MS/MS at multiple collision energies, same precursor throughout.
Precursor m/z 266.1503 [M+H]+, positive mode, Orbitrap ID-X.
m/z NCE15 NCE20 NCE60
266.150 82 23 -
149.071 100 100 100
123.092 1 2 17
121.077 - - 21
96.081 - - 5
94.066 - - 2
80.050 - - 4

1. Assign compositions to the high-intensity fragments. 149.071 C8H9N2O+, 123.092 C7H11N2+, 121.077 C7H9N2+
2. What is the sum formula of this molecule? C13H19N3O3
3. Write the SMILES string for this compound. Cc1ccc(NC(=O)NC2(CO)CCOC2)c(C)n1
